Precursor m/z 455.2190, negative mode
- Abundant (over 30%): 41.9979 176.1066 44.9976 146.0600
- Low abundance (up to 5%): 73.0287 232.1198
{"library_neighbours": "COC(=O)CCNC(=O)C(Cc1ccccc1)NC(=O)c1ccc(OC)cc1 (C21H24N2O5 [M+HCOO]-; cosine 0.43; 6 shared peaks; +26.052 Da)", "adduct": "[M+HCOO]-", "candidate_formulas": "C24H30N2O4 (+0.6 ppm), C16H31F5N2O4 (+1.0 ppm), C21H37ClF2OS (-3.3 ppm), C17H32F6N2S (+4.3 ppm), C24H33ClF2O (+4.9 ppm); 38 CHNOPSFCl formulas within 5 ppm", "formula": "C24H30N2O4", "smiles": "COC(=O)CCNC(=O)C(Cc1ccccc1)NC(=O)c1ccc(C(C)(C)C)cc1", "instrument": "Orbitrap ID-X", "collision_energy": "60% (normalized)"}
